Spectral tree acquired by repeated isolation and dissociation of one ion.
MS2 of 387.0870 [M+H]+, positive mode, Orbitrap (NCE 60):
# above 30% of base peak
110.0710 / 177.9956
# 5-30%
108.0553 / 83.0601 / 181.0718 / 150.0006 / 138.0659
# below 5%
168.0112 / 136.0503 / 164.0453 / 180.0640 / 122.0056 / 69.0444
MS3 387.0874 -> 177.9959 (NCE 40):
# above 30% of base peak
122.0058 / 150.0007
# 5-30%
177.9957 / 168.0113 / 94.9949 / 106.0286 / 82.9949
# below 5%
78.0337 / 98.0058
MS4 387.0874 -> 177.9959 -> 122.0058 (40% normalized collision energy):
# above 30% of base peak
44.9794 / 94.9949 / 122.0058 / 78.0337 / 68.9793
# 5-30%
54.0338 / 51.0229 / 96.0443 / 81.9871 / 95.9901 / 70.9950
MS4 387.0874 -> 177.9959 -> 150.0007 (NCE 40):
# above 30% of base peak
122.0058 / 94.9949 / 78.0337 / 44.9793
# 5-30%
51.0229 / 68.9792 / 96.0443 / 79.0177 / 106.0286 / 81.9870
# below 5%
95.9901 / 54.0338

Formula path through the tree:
C16H15N6O4S+ -(C8H11N5O2)-> C8H4NO2S+ -(C2O2)-> C6H4NS+
C16H15N6O4S+ -(C8H11N5O2)-> C8H4NO2S+ -(CO)-> C7H4NOS+
1. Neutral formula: C16H14N6O4S
2. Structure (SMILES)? Cn1ccnc1C1(CNC(=O)c2cc3cc[nH]c(=O)c3s2)NC(=O)NC1=O
